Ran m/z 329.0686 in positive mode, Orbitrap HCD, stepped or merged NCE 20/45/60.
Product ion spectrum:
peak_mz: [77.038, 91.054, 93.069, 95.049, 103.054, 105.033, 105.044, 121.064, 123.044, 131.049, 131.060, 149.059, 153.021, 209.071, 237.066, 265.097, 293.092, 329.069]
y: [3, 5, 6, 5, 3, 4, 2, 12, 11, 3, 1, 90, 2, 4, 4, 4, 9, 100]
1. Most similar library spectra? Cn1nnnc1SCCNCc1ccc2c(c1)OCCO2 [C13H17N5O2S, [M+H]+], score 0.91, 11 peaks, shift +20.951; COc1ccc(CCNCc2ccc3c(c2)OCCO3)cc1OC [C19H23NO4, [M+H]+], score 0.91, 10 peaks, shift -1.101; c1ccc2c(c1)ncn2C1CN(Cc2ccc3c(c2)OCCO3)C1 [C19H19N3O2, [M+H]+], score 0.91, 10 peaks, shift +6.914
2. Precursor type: [M+H]+
3. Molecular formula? C17H13ClN2O3
4. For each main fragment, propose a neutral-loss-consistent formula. 293.092 C17H13N2O3+, 237.066 C14H9N2O2+, 149.059 C9H9O2+, 123.044 C7H7O2+, 121.064 C8H9O+, 95.049 C6H7O+, 93.069 C7H9+, 91.054 C7H7+
5. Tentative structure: c1cc2c(cc1C(=O)Cn1c(Cl)nc3ccccc31)OCCO2
